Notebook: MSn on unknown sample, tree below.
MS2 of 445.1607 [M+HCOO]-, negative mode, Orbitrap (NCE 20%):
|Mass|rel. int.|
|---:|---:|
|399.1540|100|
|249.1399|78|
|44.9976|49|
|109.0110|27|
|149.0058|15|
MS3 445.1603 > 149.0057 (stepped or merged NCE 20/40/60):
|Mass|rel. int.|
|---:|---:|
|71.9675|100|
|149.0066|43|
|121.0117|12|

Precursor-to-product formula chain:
C23H26FN2O4S- -(C15H21FN2O3)-> C8H5OS-
1. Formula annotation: C22H25FN2O2S
2. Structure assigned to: N-[(3-FLUOROPHENYL)METHYL]-3-METHYL-1-[2-(PHENYLSULFANYL)ACETYL]PIPERIDINE-3-CARBOXAMIDE
3. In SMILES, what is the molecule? CC1(C(=O)NCc2cccc(F)c2)CCCN(C(=O)CSc2ccccc2)C1
